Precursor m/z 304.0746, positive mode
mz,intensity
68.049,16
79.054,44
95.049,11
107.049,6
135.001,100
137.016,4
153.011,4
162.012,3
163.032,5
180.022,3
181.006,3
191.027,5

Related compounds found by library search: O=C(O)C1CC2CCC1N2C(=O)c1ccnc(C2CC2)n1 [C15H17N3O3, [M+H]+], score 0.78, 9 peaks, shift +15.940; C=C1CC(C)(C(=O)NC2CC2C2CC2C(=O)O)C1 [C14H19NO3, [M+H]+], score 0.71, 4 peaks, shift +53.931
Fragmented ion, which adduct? [M+H]+
Mass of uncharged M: 303.0678
Formulas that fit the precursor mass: C12H15FNO5P (+0.4 ppm), C14H13N3O3S (-1.4 ppm), C9H16F3N3OS2 (-4.5 ppm), C8H19Cl2N5OS (-4.7 ppm); 28 CHNOPSFCl formulas within 5 ppm
What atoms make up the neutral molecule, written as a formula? C14H13N3O3S
Precursor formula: C14H14N3O3S+
MS2 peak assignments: 135.001 C6H3N2S+, 79.054 C6H7+, 68.049 C4H6N+
Which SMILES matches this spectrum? C(=O)(c1ncnc2ccsc12)N1C2CCC1C(C(=O)O)C2
Which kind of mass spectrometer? Orbitrap ID-X
Energy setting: NCE 60
